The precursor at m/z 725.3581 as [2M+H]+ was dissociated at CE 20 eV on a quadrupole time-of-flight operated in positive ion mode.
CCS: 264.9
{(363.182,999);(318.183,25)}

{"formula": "C21H22N4O2", "fragments": "363.182 C21H23N4O2+"}
